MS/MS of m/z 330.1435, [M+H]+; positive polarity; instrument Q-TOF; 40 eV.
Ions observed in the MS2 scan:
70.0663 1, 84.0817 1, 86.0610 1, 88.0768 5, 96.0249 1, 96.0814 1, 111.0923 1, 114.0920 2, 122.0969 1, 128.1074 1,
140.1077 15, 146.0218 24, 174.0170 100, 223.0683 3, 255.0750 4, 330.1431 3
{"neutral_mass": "329.1351", "precursor_ion": "C15H19F3N3O2+", "formula": "C15H18F3N3O2", "groups": "amide; tertiary amine; pyridine; piperidine; morpholine; trifluoromethyl", "smiles": "CN1CCOC2CCN(C(=O)c3cccnc3C(F)(F)F)CC21", "name": "3-{4-methyl-octahydro-2H-pyrido[4,3-b][1,4]oxazine-6-carbonyl}-2-(trifluoromethyl)pyridine"}
